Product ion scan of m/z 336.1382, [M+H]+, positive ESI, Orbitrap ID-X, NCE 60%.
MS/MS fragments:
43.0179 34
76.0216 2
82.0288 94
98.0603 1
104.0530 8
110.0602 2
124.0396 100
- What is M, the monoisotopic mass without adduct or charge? 335.1304
- Determine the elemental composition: C16H21N3O3S
- From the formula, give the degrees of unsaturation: 8
- Annotation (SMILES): Cc1noc(C)c1C(=O)NCC(c1ccoc1)N1CCSCC1
